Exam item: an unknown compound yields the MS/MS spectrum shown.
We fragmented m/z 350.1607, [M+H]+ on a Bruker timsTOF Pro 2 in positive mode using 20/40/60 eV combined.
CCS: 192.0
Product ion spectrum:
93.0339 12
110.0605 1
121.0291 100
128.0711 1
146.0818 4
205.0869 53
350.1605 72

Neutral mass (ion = [M+H]+): 350.1607 - 1.0073 = 349.1534 Da.
Accurate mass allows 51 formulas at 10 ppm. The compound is C18H23NO6 (+2.5 ppm, 8 rings plus double bonds).
Working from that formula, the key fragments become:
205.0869 C12H13O3+, loss of C6H11NO3
146.0818 C6H12NO3+, loss of C12H12O3
121.0291 C7H5O2+, loss of C11H19NO4
93.0339 C6H5O+, loss of C12H19NO5
Fragmentation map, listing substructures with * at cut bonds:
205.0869 *C(=O)c1ccc(OC2CCOCC2)cc1
146.0818 *N1CCC(O)(C(=O)O)CC1
121.0291 *Oc1ccc(C(*)=O)cc1
93.0339 *Oc1ccc(*)cc1
Name: 4-hydroxy-1-[4-(oxan-4-yloxy)benzoyl]piperidine-4-carboxylic acid; Formula: C18H23NO6; SMILES: O=C(c1ccc(OC2CCOCC2)cc1)N1CCC(O)(C(=O)O)CC1
